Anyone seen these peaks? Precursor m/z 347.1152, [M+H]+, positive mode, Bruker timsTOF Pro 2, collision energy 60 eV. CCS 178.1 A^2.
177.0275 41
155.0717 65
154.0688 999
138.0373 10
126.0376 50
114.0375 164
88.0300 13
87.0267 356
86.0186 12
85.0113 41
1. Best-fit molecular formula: C14H17F3N4OS
2. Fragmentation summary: 177.0275 C6H4F3N2O+; 154.0688 C8H12NS+; 114.0375 C5H8NS+
3. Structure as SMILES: Cc1nc(C(C)(C)NC(=O)c2ccn(CC(F)(F)F)n2)sc1C
